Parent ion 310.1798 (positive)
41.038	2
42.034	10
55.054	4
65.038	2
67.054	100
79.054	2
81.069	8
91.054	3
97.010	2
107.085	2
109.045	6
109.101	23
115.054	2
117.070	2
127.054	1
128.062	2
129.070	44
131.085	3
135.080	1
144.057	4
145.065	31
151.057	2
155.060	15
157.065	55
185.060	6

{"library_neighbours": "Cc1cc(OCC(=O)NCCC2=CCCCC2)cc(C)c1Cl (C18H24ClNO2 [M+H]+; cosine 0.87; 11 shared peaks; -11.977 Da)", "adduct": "[M+H]+", "candidate_formulas": "C12H27N3O4S (+1.0 ppm), C20H23NO2 (-1.1 ppm), C17H24FNO3 (-4.8 ppm); 12 CHNOPSFCl formulas within 5 ppm", "formula": "C20H23NO2", "fragments": "157.065 C11H9O+; 145.065 C10H9O+; 129.070 C10H9+; 109.101 C8H13+; 67.054 C5H7+", "groups": "amide, benzene ring", "smiles": "c1ccc2cc(OCC(=O)NCCC3=CCCCC3)ccc2c1", "instrument": "Orbitrap ID-X", "collision_energy": "NCE 60"}
